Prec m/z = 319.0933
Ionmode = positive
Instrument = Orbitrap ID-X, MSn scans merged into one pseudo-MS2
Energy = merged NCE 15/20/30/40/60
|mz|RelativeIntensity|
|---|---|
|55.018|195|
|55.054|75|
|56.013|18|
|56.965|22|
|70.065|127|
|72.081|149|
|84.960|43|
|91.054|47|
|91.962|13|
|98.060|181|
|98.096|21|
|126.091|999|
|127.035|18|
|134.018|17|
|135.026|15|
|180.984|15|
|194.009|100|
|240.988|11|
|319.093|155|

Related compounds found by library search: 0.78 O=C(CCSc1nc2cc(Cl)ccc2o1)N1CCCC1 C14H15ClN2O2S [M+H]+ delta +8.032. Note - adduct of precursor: [M+H]+. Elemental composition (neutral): C16H18N2OS2. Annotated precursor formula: C16H19N2OS2+. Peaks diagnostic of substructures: 70.065 = pyrrolinium (proline/pyrrolidine immonium). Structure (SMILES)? O=C(CCSc1nc(-c2ccccc2)cs1)N1CCCC1.
